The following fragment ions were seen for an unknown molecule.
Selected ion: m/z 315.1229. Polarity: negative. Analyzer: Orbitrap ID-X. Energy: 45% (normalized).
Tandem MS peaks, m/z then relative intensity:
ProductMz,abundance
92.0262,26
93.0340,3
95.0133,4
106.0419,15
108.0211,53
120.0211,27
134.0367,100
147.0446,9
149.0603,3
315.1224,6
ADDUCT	[M-H]-
FORMULA	C18H20O5
SMILES	O(C)c1cc(OC)c(CCC(=O)c2ccc(O)cc2)c(OC)c1
NAME	Loureirin B
